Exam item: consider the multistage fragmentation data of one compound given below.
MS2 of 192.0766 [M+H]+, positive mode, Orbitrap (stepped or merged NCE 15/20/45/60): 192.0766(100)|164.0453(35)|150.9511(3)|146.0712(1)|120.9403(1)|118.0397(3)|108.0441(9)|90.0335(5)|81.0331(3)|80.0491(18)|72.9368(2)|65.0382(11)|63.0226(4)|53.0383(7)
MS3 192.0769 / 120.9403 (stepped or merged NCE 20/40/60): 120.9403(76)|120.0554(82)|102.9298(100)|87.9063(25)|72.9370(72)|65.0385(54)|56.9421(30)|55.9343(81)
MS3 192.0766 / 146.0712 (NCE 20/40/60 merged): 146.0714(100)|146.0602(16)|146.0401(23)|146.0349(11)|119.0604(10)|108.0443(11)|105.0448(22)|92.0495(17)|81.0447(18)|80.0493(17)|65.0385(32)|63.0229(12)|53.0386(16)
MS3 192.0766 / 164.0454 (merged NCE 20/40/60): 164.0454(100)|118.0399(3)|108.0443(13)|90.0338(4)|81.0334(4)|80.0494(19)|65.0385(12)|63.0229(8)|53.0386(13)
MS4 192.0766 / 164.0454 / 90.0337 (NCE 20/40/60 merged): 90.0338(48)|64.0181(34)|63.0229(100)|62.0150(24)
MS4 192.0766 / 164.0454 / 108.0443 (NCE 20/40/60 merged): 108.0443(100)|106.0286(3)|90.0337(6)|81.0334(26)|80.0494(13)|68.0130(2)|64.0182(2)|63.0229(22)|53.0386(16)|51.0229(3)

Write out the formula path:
C9H10N3O2+, minus CH2O2 gives C8H8N3+
C9H10N3O2+, minus C2H4 gives C7H6N3O2+, minus CN2O gives C6H6NO+
Elemental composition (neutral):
C9H9N3O2
Annotated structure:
CCn1nnc2cc(C(=O)O)ccc21
